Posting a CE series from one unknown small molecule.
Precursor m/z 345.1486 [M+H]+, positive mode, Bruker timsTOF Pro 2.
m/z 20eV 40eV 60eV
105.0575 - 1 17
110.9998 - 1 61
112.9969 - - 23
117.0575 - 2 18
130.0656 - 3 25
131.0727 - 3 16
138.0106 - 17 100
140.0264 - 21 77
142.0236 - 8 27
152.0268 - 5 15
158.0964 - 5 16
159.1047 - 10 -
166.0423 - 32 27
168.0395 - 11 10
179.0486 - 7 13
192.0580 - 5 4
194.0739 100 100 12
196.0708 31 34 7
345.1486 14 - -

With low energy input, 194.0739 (C11H13ClN+) is the prominent product ion; with high energy input, 138.0106 (C7H5ClN+) is.
FRAGMENTS: 194.0739 C11H13ClN+; 166.0423 C9H9ClN+; 158.0964 C11H12N+; 152.0268 C8H7ClN+; 140.0264 C7H7ClN+; 138.0106 C7H5ClN+; 131.0727 C9H9N+; 130.0656 C9H8N+
FORMULA: C18H21ClN4O
NAME: N-[1-(4-chlorophenyl)piperidin-4-yl]-N,5-dimethylpyrazine-2-carboxamide
SMILES: Cc1cnc(C(=O)N(C)C2CCN(c3ccc(Cl)cc3)CC2)cn1
